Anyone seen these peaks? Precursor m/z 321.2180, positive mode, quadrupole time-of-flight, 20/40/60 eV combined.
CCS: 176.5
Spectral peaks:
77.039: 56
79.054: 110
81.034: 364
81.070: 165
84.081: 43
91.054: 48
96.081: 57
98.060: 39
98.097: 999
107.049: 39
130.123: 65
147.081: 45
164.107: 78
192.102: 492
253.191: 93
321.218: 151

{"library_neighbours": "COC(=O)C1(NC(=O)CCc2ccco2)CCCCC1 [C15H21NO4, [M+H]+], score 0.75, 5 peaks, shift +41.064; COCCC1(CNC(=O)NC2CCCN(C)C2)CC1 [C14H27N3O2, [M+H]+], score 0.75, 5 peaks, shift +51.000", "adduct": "[M+H]+", "formula": "C18H28N2O3", "fragments": "192.102 C11H14NO2+, 98.097 C6H12N+, 81.034 C5H5O+", "groups": "methoxy, urea, furan", "smiles": "COC1CCC(NC(=O)N2CCCCCC2c2ccco2)CC1", "name": "2-(furan-2-yl)-N-(4-methoxycyclohexyl)azepane-1-carboxamide"}
